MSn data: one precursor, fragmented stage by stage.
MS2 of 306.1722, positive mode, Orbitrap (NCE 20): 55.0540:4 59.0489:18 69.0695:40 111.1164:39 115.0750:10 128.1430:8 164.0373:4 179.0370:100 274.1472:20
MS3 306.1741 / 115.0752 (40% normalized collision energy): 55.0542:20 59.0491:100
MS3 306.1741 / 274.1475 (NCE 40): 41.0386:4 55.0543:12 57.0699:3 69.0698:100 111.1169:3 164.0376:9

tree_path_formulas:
C14H28NO4S+, minus C8H17NO2S gives C6H11O2+
C14H28NO4S+, minus CH4O gives C13H24NO3S+
By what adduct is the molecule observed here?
[M+H]+
Formula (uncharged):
C14H27NO4S
Top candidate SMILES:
COC(=O)C(C)(C)CS(=O)(=O)N1CC(C)CCCC1C
